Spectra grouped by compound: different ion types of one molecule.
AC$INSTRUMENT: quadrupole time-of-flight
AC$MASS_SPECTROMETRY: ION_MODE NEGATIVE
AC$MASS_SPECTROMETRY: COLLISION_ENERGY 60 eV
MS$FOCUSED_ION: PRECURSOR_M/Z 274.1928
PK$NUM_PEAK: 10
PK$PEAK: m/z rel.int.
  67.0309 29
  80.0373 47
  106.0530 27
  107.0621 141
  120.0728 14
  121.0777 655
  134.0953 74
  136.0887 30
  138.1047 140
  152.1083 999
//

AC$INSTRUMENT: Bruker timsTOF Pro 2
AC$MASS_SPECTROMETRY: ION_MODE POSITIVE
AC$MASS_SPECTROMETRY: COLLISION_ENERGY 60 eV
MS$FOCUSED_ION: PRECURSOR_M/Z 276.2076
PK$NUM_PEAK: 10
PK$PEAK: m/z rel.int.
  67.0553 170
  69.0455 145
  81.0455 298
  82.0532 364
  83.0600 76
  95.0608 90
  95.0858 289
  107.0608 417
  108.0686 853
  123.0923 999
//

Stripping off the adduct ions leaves 275.2001 from 274.1928 as [M-H]-, 275.2003 from 276.2076 as [M+H]+.
Formula: C16H25N3O
Fragments: from the [M+H]+ precursor, 123.0923 C7H11N2+; 108.0686 C6H8N2+; 107.0608 C6H7N2+; 82.0532 C4H6N2+; 81.0455 C4H5N2+
Smiles: CC(C)C(NC(=O)CC1CC2CCC1C2)c1ncc[nH]1
Name: 2-{bicyclo[2.2.1]heptan-2-yl}-N-[(1S)-1-(1H-imidazol-2-yl)-2-methylpropyl]acetamide
